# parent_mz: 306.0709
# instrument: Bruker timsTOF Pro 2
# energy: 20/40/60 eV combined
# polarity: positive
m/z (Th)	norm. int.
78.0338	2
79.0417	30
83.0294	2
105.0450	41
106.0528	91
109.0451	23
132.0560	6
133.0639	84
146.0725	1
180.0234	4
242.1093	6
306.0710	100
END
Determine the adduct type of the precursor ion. [M+H]+
Candidate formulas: C14H12FN3O2S (+0.6 ppm), C15H16NO2PS (-1.0 ppm), C9H15F3NO5P (-1.2 ppm), C9H15F4N3S2 (-2.4 ppm), C12H11F4N3S (+8.7 ppm); 58 CHNOPSFCl formulas within 10 ppm
Elemental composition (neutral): C14H12FN3O2S
Key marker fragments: 109.0451 = fluorobenzyl
Which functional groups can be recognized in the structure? aniline nitrogen; sulfonamide; benzene ring; pyrazole; aryl fluoride
Can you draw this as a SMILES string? O=S(=O)(Cc1ccccc1F)Nc1ccc2[nH]ncc2c1
Compound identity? 1-(2-fluorophenyl)-N-(1H-indazol-5-yl)methanesulfonamide
